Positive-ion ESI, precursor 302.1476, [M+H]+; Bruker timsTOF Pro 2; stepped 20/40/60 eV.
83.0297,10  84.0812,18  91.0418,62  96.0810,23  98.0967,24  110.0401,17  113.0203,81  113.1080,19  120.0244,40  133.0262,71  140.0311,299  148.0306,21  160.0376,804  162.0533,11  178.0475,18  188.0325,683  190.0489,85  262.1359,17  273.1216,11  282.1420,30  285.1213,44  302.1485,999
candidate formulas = C14H18F3N3O (+0.4 ppm), C10H20N7O2P (-4.3 ppm), C7H15F4N9 (+5.5 ppm), C11H19N5O5 (+5.7 ppm), C14H21F2N3S (-7.0 ppm); 28 CHNOPSFCl formulas within 10 ppm
formula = C14H18F3N3O
fragments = 188.0325 C8H5F3NO+; 160.0376 C7H5F3N+; 140.0311 C7H4F2N+
smiles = Cc1ncc(C(F)(F)F)cc1C(=O)N1CC(C)C(CN)C1
name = 1-{4-methyl-1-[2-methyl-5-(trifluoromethyl)pyridine-3-carbonyl]pyrrolidin-3-yl}methanamine
